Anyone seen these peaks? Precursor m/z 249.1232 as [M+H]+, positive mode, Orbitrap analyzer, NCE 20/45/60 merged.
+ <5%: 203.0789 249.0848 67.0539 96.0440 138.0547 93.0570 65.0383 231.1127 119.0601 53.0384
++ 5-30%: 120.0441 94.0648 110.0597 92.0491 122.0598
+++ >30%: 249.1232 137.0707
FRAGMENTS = 137.0707 C7H9N2O+; 120.0441 C7H6NO+; 110.0597 C6H8NO+; 94.0648 C6H8N+; 92.0491 C6H6N+
FORMULA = C13H16N2O3
GROUPS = carboxylic acid; amide; pyridine
SMILES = Cc1ccc(C(=O)NC2CCC(C(=O)O)C2)cn1
